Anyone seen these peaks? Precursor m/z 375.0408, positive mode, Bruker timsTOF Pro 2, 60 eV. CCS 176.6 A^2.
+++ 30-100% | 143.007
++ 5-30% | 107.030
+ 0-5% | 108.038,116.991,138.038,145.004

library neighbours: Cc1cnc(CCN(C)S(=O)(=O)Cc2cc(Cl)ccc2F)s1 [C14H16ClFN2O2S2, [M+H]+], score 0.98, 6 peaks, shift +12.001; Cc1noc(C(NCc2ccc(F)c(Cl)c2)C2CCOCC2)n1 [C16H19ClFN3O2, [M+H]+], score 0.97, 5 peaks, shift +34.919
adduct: [M+H]+
candidate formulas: C15H16ClFN2O2S2 (+2.5 ppm), C10H17Cl2FN6S2 (+4.8 ppm), C15H13F3N2O2S2 (-9.4 ppm); 195 CHNOPSFCl formulas within 10 ppm
formula: C15H16ClFN2O2S2
precursor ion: C15H17ClFN2O2S2+
smiles: O=S(=O)(Cc1ccc(Cl)c(F)c1)N1CCCCC1c1nccs1
